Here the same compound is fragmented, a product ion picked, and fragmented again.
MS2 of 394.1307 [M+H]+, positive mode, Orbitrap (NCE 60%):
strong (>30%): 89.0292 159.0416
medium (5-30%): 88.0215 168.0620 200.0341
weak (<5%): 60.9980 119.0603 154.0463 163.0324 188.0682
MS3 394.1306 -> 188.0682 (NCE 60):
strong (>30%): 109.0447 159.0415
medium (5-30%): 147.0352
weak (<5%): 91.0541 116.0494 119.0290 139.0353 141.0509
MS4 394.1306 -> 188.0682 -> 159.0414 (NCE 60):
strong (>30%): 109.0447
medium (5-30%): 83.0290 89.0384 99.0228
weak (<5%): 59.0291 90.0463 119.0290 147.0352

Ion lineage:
C18H19F3N5S+ -(C9H10N4S)-> C9H9F3N+ -(CH3N)-> C8H6F3+
From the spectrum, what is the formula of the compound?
C18H18F3N5S
Resolved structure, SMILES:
FC(F)(F)c1ccccc1CNCCCSc1nnnn1-c1ccccc1
